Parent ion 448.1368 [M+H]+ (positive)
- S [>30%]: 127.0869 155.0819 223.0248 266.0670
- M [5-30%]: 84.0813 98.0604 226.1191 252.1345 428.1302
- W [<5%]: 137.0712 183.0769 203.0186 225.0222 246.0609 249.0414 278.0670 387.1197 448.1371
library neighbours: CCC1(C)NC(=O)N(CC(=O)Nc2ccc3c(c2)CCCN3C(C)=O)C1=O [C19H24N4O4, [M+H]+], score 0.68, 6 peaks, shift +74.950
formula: C18H21ClF3N5O3
precursor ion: C18H22ClF3N5O3+
fragments: 428.1302 C18H21ClF2N5O3+, 155.0819 C7H11N2O2+, 127.0869 C6H11N2O+
groups: amide; imide; urea; pyridine; piperazine; trifluoromethyl; aryl chloride
smiles: CCC1(C)NC(=O)N(CC(=O)N2CCN(c3ncc(C(F)(F)F)cc3Cl)CC2)C1=O
instrument: Bruker timsTOF Pro 2
collision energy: 40 eV
ccs: 201.0
